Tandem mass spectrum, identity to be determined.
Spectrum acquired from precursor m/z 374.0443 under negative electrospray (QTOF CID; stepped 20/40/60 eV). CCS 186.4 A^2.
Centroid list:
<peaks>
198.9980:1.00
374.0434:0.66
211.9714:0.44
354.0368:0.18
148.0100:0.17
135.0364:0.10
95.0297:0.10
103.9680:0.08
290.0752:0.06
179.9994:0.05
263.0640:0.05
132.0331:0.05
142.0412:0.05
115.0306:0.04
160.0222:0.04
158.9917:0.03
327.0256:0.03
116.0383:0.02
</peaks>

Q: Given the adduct [M-H]-, what is the neutral mass? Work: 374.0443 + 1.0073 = 375.0516 Da.
Exam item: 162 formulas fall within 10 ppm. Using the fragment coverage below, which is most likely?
C11H13F4N3O5S +1.0 ppm, 97%
C10H11F5N5O3P -1.0 ppm, 95%
C17H14FN3O2S2 +1.1 ppm, 99%
C9H16ClFN5O6P +1.3 ppm, 93%
C14H15F2N3O3S2 -1.9 ppm, 98%
The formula C17H14FN3O2S2 best accounts for the observed fragments, at +1.1 ppm and RDBE 12.
Product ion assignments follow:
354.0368 C17H12N3O2S2-, loss of hydrogen fluoride (FH)
158.9917 C6H4FO2S-, loss of C11H9N3S
95.0297 C6H4F-, loss of C11H9N3O2S2
Suggested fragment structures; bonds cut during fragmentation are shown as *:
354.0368 *c1ccccc1S(=O)(=O)Nc1nnc(C2(c3ccccc3)CC2)s1
158.9917 *S(=O)(=O)c1ccccc1F
95.0297 *c1ccccc1F
We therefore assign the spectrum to c1ccc(F)c(S(=O)(=O)Nc2nnc(C3(c4ccccc4)CC3)s2)c1, a compound of formula C17H14FN3O2S2.
